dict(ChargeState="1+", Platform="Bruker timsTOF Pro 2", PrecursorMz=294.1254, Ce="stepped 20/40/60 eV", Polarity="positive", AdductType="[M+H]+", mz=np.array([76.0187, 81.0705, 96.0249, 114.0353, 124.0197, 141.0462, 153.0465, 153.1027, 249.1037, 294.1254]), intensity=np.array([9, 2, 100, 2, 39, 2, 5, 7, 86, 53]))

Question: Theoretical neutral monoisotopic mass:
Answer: 293.1176
Question: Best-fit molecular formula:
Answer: C14H16FN3O3
Question: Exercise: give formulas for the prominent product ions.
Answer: 249.1037 C13H14FN2O2+; 124.0197 C6H3FNO+; 96.0249 C5H3FN+
Question: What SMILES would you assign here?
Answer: NC(=O)C12CCOCC1CN(C(=O)c1ccc(F)cn1)C2
